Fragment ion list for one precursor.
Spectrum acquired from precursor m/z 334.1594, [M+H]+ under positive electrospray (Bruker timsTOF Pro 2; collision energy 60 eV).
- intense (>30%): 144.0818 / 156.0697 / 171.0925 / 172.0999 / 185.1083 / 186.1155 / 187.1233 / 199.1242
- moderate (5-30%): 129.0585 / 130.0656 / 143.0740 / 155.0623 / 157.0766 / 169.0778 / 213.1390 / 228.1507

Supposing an [M+H]+ ion, M works out to 334.1594 - 1.0073 = 333.1521 Da.
Elemental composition C17H23N3O2S (+3.1 ppm, RDBE 8), picked from 46 formulas within 10 ppm.
The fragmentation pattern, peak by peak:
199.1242 C13H15N2+, loss of C4H9NO2S
187.1233 C12H15N2+, loss of C5H9NO2S
186.1155 C12H14N2+, loss of C5H10NO2S
185.1083 C12H13N2+, loss of C5H11NO2S
172.0999 C11H12N2+, loss of C6H12NO2S
171.0925 C11H11N2+, loss of C6H13NO2S
156.0697 C10H8N2+, loss of C7H16NO2S
Candidate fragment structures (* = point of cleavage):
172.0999 *c1cc(N(C)C)c2ccccc2n1
171.0925 *c1cc(N(C)C)c2ccccc2n1
On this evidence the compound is 4-(dimethylamino)-N-(1-methanesulfinylpropan-2-yl)-N-methylquinoline-2-carboxamide (C17H23N3O2S), SMILES CC(CS(C)=O)N(C)C(=O)c1cc(N(C)C)c2ccccc2n1.
